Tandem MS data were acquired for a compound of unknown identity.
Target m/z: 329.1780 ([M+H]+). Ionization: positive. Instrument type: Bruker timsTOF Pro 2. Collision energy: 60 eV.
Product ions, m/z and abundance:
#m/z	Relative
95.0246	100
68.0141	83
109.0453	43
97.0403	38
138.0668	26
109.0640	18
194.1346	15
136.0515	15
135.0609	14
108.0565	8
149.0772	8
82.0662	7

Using [M+H]+, the arithmetic 329.1780 - 1.0073 gives 328.1707 Da for M.
Mass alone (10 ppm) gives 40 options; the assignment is C18H21FN4O, error +2.4 ppm, RDBE 10.
Annotated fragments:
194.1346 C12H17FN+, loss of C6H5N3O
138.0668 C6H8N3O+, loss of C12H14FN
136.0515 C6H6N3O+, loss of C12H16FN
135.0609 C9H8F+, loss of C9H14N4O
109.0640 C7H9O+, loss of C11H13FN4
109.0453 C7H6F+, loss of C11H16N4O; fluorobenzyl
68.0141 C3H2NO+, loss of C15H20FN3
Interpreted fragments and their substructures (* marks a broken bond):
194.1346 *N1CCC(Cc2cccc(F)c2)CC1
138.0668 *C(=O)c1cnc(C)nc1N
136.0515 *C(=O)c1cnc(C)nc1N
109.0453 *Cc1cccc(F)c1
Verdict: Cc1ncc(C(=O)N2CCC(Cc3cccc(F)c3)CC2)c(N)n1 (formula C18H21FN4O).
